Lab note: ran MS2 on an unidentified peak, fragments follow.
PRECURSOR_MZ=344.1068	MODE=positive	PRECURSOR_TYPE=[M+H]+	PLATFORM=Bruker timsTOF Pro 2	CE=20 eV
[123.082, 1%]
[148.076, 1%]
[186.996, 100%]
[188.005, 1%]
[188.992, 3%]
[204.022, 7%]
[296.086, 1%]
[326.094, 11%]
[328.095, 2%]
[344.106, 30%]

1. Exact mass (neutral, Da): 343.0987
2. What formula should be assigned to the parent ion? C16H20ClFNO4+
3. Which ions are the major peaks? 326.094 C16H18ClFNO3+, 204.022 C11H7ClNO+, 186.996 C8H5ClFO2+
4. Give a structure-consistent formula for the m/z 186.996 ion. C8H5ClFO2+
5. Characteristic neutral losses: H2O (water) to 326.094
6. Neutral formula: C16H19ClFNO4
7. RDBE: 7
8. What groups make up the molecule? amide; alcohol; methoxy; benzene ring; aryl fluoride; aryl chloride
9. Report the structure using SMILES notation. COc1cc(F)c(C(=O)NC2CC(O)C23CCOCC3)c(Cl)c1
